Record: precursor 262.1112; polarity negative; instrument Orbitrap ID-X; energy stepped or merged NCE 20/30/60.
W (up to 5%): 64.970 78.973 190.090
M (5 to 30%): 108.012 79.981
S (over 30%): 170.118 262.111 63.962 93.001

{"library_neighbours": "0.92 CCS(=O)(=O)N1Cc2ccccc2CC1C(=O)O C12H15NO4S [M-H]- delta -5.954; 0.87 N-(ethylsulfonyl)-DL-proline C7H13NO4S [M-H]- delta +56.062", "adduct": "[M-H]-", "formula": "C11H21NO4S", "fragments": "170.118 C9H16NO2-, 108.012 C2H6NO2S-, 93.001 C2H5O2S-, 79.981 H2NO2S-, 64.970 HO2S-, 63.962 O2S-", "rdbe": "2", "smiles": "C1(CC(NS(=O)(=O)CC)C(=O)O)CCCCC1"}
